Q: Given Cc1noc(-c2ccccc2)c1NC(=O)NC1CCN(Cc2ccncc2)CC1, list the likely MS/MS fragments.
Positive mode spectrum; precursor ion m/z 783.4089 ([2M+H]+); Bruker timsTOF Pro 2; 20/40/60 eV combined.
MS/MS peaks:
[392.2074 | 100; 192.1491 | 29; 175.1237 | 16; 344.1493 | 16; 270.1250 | 7]
CCS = 271.7
